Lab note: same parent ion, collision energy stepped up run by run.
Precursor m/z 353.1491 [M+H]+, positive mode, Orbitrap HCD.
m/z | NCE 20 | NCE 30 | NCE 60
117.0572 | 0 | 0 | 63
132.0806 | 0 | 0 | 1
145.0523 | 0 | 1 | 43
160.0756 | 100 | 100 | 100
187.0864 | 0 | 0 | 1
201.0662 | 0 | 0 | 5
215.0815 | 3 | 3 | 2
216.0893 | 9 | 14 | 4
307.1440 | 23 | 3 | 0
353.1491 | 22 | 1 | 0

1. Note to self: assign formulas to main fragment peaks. 307.1440 C19H19N2O2+, 216.0893 C12H12N2O2+, 160.0756 C10H10NO+, 145.0523 C9H7NO+, 117.0572 C8H7N+
2. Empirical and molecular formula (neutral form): C20H20N2O4
3. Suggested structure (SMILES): COc1ccc2c(ccn2CC(=O)NC(Cc2ccccc2)C(=O)O)c1
